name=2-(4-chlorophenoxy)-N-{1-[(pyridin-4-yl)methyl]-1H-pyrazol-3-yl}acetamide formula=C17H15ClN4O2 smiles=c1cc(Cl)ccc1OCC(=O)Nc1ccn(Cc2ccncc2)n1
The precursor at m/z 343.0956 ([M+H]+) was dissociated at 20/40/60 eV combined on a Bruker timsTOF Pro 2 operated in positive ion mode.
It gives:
343.0967 <100>
93.0578 <46>
174.0905 <18>
92.0501 <13>
215.0933 <10>
173.0829 <10>
187.0986 <8>
80.0506 <7>
141.0110 <6>
216.1002 <6>
111.0001 <5>
158.0716 <5>
96.0562 <4>
131.0608 <4>
325.0864 <4>
315.1012 <3>
113.0158 <3>
109.0640 <3>
108.0563 <3>
77.0394 <2>
